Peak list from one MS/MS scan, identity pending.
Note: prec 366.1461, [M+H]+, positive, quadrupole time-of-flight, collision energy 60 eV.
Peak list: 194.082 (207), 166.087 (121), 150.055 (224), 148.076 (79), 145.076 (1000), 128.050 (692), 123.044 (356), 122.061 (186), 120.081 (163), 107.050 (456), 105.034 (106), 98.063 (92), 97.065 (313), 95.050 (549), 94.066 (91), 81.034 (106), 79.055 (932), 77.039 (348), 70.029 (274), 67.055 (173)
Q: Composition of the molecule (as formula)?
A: C20H19N3O4
Q: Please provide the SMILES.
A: c12ccccc1nc(NC(=O)C(C)N1C(=O)C3C4CCC(O4)C3C1=O)cc2
